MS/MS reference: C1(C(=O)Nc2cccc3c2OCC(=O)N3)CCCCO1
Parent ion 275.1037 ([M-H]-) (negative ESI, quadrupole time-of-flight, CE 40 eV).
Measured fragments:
over 30% at m/z 133.040 [C7H5N2O-]	135.056 [C7H7N2O-].
5 to 30% at m/z 145.041 [C8H5N2O-]	147.034 [C8H5NO2-]	163.051 [C8H7N2O2-]	175.015 [C8H3N2O3-]	247.109 [C13H15N2O3-].
up to 5% at m/z 118.029 [C7H4NO-]	132.032	161.035 [C8H5N2O2-]	162.044 [C8H6N2O2-]	202.087 [C12H12NO2-]	245.092 [C13H13N2O3-].
CCS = 170.1
